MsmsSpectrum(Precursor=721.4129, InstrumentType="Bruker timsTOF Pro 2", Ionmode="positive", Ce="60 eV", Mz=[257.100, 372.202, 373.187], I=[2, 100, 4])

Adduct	[2M+Na]+
Formula	C17H27N5O3
Rdbe	7
